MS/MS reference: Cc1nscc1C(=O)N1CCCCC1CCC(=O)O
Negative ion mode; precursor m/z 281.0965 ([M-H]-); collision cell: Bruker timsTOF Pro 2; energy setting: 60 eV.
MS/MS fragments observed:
98.006;100% <C4H4NS->
168.049;6% <C8H10NOS->
183.006;2%
196.081;20%
245.047;2%
CCS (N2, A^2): 174.3
